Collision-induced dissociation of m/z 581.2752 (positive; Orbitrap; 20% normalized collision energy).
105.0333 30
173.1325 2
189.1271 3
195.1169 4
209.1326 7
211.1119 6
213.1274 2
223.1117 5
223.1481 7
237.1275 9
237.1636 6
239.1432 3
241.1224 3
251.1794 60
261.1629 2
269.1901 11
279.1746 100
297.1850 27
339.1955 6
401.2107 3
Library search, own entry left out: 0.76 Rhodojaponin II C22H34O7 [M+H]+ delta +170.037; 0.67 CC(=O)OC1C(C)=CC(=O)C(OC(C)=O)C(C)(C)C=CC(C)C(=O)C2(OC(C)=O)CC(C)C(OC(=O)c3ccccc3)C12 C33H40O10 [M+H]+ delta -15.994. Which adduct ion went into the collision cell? [M+H]+. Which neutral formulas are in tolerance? C28H44Cl2F6O (+1.0 ppm), C33H40O9 (+1.2 ppm), C30H37F5N4S (+3.5 ppm), C28H39F6N2O2P (+4.5 ppm); 234 CHNOPSFCl formulas within 5 ppm. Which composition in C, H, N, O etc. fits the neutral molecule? C33H40O9. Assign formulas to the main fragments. 401.2107 C27H29O3+, 339.1955 C22H27O3+, 105.0333 C7H5O+. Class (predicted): Lipids and lipid-like molecules > Prenol lipids. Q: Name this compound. Euphorbia factor L7b. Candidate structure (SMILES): CC(=O)OCC1=CCC2C(C=C(C)C(=O)C3(OC(C)=O)CC(C)C(OC(=O)c4ccccc4)C3C1OC(C)=O)C2(C)C. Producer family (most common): Euphorbiaceae.
